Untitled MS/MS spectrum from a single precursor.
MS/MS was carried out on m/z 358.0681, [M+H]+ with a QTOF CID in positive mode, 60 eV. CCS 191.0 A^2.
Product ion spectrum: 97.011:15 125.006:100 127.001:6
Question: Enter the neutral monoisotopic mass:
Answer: 357.0606
Question: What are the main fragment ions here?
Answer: 125.006 C6H5OS+; 97.011 C5H5S+
Question: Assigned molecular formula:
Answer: C17H15N3O2S2
Question: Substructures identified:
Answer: amide; benzene ring; thiophene; thiazole
Question: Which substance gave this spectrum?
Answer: N-[4-(4-acetamidophenyl)-1,3-thiazol-2-yl]-5-methylthiophene-2-carboxamide
Question: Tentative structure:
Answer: CC(=O)Nc1ccc(-c2csc(NC(=O)c3ccc(C)s3)n2)cc1
